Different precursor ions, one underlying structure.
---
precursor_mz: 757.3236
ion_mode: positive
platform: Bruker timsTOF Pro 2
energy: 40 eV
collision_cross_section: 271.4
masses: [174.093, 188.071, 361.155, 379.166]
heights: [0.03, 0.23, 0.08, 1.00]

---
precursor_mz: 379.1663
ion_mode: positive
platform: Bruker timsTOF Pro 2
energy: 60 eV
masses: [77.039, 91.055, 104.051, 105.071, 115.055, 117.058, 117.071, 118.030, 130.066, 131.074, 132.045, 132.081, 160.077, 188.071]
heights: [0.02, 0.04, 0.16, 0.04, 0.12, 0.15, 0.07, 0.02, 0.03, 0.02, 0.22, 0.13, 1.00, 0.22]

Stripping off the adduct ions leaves 378.1582 from 757.3236 as [2M+H]+; 378.1590 from 379.1663 as [M+H]+.
1. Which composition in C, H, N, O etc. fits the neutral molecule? C22H22N2O4
2. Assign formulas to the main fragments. from the [2M+H]+ precursor, 379.166 C22H23N2O4+, 361.155 C22H21N2O3+, 188.071 C11H10NO2+
3. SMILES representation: O=C(O)C1CN(C(=O)c2cccc(N3CCCC3=O)c2)CC1c1ccccc1
